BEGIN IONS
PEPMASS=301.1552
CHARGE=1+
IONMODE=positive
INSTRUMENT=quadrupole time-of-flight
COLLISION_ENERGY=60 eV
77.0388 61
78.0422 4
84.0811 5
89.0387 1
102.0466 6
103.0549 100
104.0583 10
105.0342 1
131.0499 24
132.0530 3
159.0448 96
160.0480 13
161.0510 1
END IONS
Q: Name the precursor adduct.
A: [M+H]+
Q: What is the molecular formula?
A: C17H20N2O3
Q: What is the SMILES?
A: Cc1oc2ccccc2c1C(=O)N(C)C1CCCCNC1=O
